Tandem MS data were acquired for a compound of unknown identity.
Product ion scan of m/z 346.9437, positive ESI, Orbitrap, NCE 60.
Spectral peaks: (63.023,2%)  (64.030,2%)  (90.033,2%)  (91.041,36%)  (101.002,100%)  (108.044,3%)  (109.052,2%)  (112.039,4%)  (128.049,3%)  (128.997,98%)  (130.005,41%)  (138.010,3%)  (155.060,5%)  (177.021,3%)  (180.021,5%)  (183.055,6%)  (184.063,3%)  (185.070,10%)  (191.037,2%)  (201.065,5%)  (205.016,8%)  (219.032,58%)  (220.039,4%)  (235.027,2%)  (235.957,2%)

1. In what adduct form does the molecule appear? [M+H]+
2. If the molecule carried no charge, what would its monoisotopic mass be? 345.9370
3. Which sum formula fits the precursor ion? C11H9ClIN2O+
4. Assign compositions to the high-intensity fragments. 219.032 C11H8ClN2O+, 130.005 C5H5ClNO+, 128.997 C5H4ClNO+
5. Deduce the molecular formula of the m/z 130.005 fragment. C5H5ClNO+
6. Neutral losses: HI (hydrogen iodide) to 219.032
7. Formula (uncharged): C11H8ClIN2O
8. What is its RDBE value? 8
9. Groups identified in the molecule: pyridine, aryl chloride
10. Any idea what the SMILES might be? c1(Cl)cc(Oc2ccc(I)nc2C)ccn1
